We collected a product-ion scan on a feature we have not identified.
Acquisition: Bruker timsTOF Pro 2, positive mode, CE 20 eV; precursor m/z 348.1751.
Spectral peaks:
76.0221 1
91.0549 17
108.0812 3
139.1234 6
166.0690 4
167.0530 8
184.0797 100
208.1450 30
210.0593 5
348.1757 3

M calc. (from [M+H]+): 348.1751 - 1.0073 = 347.1678 Da
Against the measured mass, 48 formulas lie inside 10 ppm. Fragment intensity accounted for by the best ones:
C15H26FN3O3S -0.2 ppm, 100%
C18H25N3O2S +3.1 ppm, 100%
C10H21N9O5 +3.6 ppm, 82%
C15H29N3O2S2 -6.6 ppm, 97%
C11H22FN9OS +7.5 ppm, 97%
Fragment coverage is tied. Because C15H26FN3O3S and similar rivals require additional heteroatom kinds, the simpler C18H25N3O2S is chosen (+3.1 ppm; RDBE 8).
MS2 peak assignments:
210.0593 C10H12NO2S+, loss of C8H14N2
208.1450 C11H18N3O+, loss of C7H8OS
184.0797 C9H14NOS+, loss of C9H12N2O
167.0530 C9H11OS+, loss of C9H15N3O
166.0690 C9H12NS+, loss of C9H14N2O2
139.1234 C8H15N2+, loss of C10H11NO2S
91.0549 C7H7+, loss of C11H19N3O2S; benzyl/tropylium
Q: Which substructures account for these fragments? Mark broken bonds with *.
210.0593 *C(=O)NCCS(=O)Cc1ccccc1
208.1450 *CCNC(=O)NCC1CCC(C#N)CC1
184.0797 *NCCS(=O)Cc1ccccc1
167.0530 *CCS(=O)Cc1ccccc1
The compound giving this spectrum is 1-[(4-cyanocyclohexyl)methyl]-3-(2-phenylmethanesulfinylethyl)urea, C18H25N3O2S, SMILES N#CC1CCC(CNC(=O)NCCS(=O)Cc2ccccc2)CC1.
Without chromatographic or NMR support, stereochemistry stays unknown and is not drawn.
